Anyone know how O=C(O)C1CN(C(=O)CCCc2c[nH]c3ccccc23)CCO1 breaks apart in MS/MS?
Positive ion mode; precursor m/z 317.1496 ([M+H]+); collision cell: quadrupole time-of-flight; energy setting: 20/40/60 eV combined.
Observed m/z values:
86.0600 8
117.0584 6
130.0658 33
132.0667 9
143.0735 8
144.0815 22
158.0969 8
167.0741 4
168.0808 13
186.0921 100
200.0921 9
317.1493 6
CCS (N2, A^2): 168.7
